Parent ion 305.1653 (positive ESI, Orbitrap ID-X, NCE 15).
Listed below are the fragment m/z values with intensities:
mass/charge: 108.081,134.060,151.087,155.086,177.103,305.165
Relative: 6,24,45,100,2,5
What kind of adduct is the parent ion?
[M+H]+
Molecular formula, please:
C20H20N2O
Structure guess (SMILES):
Cc1ccc(N)cc1C(=O)NC(C)c1cccc2ccccc12
